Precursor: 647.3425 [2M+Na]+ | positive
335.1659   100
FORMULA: C15H22F2N4O
PRECURSOR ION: C30H44F4N8NaO2+
FRAGMENTS: 335.1659 C15H22F2N4NaO+
SMILES: CN(C)C(=O)C1c2cnn(C)c2CCN1CC1CC(F)(F)C1
NAME: 5-[(3,3-difluorocyclobutyl)methyl]-N,N,1-trimethyl-1H,4H,5H,6H,7H-pyrazolo[4,3-c]pyridine-4-carboxamide
INSTRUMENT: Bruker timsTOF Pro 2
COLLISION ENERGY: 40 eV
CCS: 229.9
